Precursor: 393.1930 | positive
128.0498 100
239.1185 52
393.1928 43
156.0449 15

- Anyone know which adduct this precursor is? [M+H]+
- Neutral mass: 392.1848
- Molecular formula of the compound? C22H24N4O3
- What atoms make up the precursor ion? C22H25N4O3+
- Enter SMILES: O=C(c1ccc2ccccc2n1)N1CCCCC1c1nnc(C2CCOCC2)o1
- Which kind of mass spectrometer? Bruker timsTOF Pro 2
- Energy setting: stepped 20/40/60 eV
- CCS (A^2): 198.7
